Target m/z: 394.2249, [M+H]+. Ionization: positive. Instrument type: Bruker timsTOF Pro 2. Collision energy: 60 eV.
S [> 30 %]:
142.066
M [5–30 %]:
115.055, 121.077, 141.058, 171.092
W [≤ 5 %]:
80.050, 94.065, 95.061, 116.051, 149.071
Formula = C22H27N5O2
Smiles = COCCN1C(=O)CC(CNCc2ccc3ncccc3c2)C1c1cnn(C)c1
